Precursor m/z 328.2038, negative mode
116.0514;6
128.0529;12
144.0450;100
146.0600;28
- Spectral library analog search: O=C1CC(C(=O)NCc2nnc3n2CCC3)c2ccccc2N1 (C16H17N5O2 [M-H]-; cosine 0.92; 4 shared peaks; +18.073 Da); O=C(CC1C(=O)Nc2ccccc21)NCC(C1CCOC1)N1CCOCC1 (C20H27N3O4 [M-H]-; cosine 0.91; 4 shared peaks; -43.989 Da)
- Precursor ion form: [M-H]-
- What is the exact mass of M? 329.2103
- Anyone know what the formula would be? C19H27N3O2
- Index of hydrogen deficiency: 8
- List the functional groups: lactam; urea; benzene ring
- What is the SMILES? N1C(=O)CC(CNC(=O)N(C)C2CCCCCC2)c2ccccc21
- Instrument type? Bruker timsTOF Pro 2
- Which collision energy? 60 eV
- Collision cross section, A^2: 178.8
